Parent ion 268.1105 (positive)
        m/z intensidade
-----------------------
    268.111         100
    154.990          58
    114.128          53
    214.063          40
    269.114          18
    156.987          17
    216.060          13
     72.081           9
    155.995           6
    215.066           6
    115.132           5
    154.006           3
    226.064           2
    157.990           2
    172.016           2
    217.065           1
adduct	[M+H]+
formula	C14H18ClNO2
groups	amide; phenol; benzene ring; aryl chloride
smiles	CCCN(CC1CC1)C(=O)c1ccc(Cl)cc1O
name	4-chloro-N-(cyclopropylmethyl)-2-hydroxy-N-propylbenzamide
instrument	Bruker timsTOF Pro 2
collision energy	20 eV
ccs	159.6
